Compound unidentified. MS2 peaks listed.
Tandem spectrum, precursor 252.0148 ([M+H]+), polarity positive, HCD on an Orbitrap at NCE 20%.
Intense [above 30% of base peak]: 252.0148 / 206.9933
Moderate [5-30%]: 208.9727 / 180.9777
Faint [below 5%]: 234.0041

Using [M+H]+, the arithmetic 252.0148 - 1.0073 gives 251.0075 Da for M.
Taking C11H9NO2S2 from the 12 candidates at 5 ppm (+0.2 ppm error, RDBE 8).
Main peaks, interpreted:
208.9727 C9H5O2S2+, loss of C2H5N
206.9933 C10H7OS2+, loss of formamide (or NH3 + CO) (CH3NO)
180.9777 C8H5OS2+, loss of C3H5NO
Substructure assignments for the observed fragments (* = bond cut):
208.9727 *Sc1c(C(*)=O)sc2ccc(O)cc12
206.9933 *CCSc1c(*)sc2ccc(O)cc12
180.9777 *Sc1c(*)sc2ccc(O)cc12
The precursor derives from kb NB 142-70 (C11H9NO2S2), SMILES O=C1NCCSc2c1sc1ccc(O)cc21.
Class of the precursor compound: 1-benzothiophenes
